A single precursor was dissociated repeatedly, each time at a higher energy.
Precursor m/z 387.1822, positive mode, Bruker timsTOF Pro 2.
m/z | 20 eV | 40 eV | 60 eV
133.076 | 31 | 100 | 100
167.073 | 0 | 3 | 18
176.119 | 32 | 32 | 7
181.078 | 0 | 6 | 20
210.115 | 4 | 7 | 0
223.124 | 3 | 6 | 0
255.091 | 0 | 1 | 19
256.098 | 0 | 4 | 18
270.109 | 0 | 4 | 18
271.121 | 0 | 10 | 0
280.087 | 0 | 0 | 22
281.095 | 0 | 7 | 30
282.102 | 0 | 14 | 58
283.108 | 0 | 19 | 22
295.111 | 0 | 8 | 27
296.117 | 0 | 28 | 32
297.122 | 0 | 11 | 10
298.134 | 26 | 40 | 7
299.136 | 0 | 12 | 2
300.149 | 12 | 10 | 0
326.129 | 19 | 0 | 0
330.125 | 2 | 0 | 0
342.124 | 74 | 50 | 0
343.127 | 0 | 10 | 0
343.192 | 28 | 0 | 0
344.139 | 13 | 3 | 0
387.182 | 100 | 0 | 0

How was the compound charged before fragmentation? [M+H]+. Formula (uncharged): C23H22N4O2. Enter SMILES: CCN1CC(=Cc2cc(C#N)n(C)c2C)c2nc3ccccc3c(C(=O)O)c2C1.
